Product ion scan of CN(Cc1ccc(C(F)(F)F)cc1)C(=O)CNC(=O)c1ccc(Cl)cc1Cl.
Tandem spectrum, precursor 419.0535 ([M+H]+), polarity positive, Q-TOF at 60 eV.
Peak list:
≤ 5 % at m/z 108.9845,109.0461.
5–30 % at m/z 144.9615.
> 30 % at m/z 159.0425,172.9568.
Collision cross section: 190.2
